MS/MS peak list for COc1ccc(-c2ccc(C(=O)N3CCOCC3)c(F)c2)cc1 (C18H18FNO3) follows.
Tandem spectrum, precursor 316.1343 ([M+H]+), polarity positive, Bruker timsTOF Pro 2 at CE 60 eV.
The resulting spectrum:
tall [over 30%]: 157.0452; 158.0532; 170.0532; 186.0481
medium [5 to 30%]: 138.0472; 201.0717; 214.0433; 229.0671
CCS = 176.6
